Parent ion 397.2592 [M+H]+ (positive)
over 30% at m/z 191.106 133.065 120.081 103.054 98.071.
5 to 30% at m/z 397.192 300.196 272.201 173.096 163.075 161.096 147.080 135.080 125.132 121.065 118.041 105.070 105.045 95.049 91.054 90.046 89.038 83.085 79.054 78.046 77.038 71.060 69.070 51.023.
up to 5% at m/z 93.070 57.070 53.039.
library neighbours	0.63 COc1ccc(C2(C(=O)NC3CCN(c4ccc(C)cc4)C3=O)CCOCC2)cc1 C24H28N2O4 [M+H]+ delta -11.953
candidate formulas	C15H36N6O4S (+0.1 ppm), C13H30F2N10O2 (-0.5 ppm), C23H32N4O2 (-1.5 ppm), C20H38F2O3S (+2.4 ppm); 22 CHNOPSFCl formulas within 5 ppm
formula	C23H32N4O2
smiles	CC(C)C1CCC(C(=O)NC(Cc2ccccc2)C(=O)Nc2cnn(C)c2)CC1
instrument	Orbitrap ID-X, MSn scans merged into one pseudo-MS2
collision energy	merged NCE 20/30/40/60
